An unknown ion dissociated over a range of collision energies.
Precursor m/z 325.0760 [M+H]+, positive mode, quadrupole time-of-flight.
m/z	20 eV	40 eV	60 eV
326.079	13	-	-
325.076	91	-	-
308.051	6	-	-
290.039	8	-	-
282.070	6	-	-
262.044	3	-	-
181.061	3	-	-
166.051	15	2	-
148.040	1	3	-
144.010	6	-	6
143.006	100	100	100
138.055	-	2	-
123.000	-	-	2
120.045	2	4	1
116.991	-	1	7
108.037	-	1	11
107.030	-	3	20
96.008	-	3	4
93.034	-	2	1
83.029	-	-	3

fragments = 166.051 C8H8NO3+, 143.006 C7H5ClF+, 108.037 C7H5F+, 107.030 C7H4F+
formula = C15H14ClFN2O3
smiles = O=C(NCc1ccc(F)c(Cl)c1)c1ncoc1C1CCCO1
name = N-[(3-chloro-4-fluorophenyl)methyl]-5-(oxolan-2-yl)-1,3-oxazole-4-carboxamide
